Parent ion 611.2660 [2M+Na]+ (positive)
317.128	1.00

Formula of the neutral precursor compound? C15H19FN2O3
Instrument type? Bruker timsTOF Pro 2
Which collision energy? 40 eV
Collision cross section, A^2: 236.4
